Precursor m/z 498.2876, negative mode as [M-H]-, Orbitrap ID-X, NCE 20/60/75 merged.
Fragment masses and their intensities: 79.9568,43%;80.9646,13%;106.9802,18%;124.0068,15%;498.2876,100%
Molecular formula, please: C26H45NO6S. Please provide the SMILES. CC(CCC(=O)NCCS(=O)(=O)O)C1CCC2C3C(O)CC4CC(O)CCC4(C)C3CCC12C.
